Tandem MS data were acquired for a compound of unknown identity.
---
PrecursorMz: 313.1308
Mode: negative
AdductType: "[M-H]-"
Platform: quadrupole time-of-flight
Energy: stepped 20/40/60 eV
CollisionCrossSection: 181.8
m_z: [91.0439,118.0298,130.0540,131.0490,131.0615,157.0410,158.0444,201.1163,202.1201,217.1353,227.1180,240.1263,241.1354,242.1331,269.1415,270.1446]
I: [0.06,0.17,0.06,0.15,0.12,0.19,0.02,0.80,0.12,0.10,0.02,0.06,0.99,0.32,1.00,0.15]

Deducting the [M-H]- adduct from the precursor gives 313.1308 + 1.0073 = 314.1381 Da.
Note: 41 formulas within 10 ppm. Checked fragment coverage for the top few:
C8H20ClFN8O2 -0.3 ppm, 73%
C16H18N4O3 +0.6 ppm, 85%
C13H19FN4O4 -3.0 ppm, 36%
C9H15FN10O2 +5.5 ppm, 37%
C16H18N4O3 explains the most fragment signal, so it is taken as the formula (+0.6 ppm, 10 rings plus double bonds).
Going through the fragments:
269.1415 C15H17N4O-, loss of carbon dioxide (CO2)
201.1163 C11H13N4-, loss of C5H4O3
157.0410 C9H5N2O-, loss of C7H12N2O2
118.0298 C7H4NO-, loss of C9H13N3O2
91.0439 C6H5N-, loss of C10H12N3O3
Observed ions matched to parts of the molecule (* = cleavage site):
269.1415 *c1cn(-c2ccc(NC(=O)CC(C)C3CC3)cc2)nn1
118.0298 *C(=O)Nc1ccc(*)cc1
91.0439 *Nc1ccc(*)cc1
Matched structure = 1-[4-(3-cyclopropylbutanamido)phenyl]-1H-1,2,3-triazole-4-carboxylic acid, C16H18N4O3, C1CC1C(C)CC(=O)Nc1ccc(-n2cc(C(=O)O)nn2)cc1
